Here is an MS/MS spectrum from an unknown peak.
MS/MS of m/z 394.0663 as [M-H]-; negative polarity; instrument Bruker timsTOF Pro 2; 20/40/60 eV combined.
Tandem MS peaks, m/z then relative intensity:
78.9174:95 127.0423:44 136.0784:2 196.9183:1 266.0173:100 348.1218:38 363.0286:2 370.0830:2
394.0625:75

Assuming [M-H]-, subtracting the adduct gives 394.0663 + 1.0073 = 395.0736 Da for the neutral.
The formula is C18H22BrNO4 (+0.9 ppm, RDBE 8).
Interpreting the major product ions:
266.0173 C12H13BrNO-, loss of C6H8O3
78.9174 Br-, loss of C18H21NO4; bromide
Output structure CC(CC(=O)O)CC(=O)N1CC2(CCOCC2)c2ccc(Br)cc21, formula C18H22BrNO4.
